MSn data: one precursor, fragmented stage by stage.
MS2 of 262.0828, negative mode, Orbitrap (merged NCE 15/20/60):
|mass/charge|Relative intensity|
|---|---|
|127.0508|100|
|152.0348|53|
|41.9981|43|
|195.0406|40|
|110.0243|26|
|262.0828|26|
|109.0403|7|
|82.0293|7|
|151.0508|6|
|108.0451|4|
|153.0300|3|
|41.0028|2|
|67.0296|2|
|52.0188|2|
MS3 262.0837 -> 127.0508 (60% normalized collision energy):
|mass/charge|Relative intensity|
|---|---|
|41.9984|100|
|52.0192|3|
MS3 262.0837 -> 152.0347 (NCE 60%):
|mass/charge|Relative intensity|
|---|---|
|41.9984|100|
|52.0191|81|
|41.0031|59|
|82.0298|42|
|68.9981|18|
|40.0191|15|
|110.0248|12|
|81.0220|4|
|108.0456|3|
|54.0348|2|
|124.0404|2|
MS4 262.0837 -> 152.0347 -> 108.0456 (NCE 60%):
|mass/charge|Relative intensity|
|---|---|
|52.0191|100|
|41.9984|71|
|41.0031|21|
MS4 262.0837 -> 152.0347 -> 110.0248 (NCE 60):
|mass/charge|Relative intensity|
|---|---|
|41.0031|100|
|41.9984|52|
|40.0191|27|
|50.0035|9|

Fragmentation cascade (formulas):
C12H12N3O4- -(C7H5NO2)-> C5H7N2O2-
Ionization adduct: [M-H]-. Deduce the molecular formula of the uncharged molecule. C12H13N3O4. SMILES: O=C1CCC(NC(=O)c2conc2C2CC2)C(=O)N1.
